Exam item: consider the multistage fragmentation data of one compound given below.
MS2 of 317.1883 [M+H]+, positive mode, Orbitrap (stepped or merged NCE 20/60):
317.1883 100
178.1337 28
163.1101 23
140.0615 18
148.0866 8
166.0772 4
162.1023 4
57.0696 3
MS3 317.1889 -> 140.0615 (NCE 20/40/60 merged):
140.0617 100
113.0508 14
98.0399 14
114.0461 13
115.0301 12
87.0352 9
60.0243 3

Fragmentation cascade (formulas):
C16H22FN6+ -(C10H15N3)-> C6H7FN3+
Which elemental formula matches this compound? C16H21FN6
Resolved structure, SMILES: CC(C)(C)c1ccc(N2CCN(c3ncc(F)cn3)CC2)nn1
